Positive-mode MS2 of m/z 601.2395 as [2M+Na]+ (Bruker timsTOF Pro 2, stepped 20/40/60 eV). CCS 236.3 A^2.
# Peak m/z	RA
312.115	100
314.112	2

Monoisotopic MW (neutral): 289.1249. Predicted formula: C15H19N3OS. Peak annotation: 312.115 C15H19N3NaOS+. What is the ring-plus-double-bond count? 8.
